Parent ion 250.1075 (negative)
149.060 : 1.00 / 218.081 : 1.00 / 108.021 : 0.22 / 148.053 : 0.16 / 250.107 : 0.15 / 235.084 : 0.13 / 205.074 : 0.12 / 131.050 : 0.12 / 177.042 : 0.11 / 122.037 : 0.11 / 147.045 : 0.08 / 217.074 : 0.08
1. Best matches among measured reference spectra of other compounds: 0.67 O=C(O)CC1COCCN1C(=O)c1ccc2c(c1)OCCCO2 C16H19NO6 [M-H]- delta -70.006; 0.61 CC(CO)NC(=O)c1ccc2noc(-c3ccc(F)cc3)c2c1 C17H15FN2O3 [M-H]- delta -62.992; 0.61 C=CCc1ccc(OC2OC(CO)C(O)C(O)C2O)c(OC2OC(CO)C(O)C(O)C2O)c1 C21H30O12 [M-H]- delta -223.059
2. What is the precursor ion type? [M-H]-
3. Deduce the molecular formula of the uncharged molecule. C13H17NO4
4. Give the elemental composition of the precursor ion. C13H16NO4-
5. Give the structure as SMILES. C(=O)(NCCO)c1cc(CC=C)cc(OC)c1O
6. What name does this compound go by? Alibendol
7. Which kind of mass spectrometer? Orbitrap ID-X, MSn scans merged into one pseudo-MS2
8. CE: merged NCE 20/30/40/60
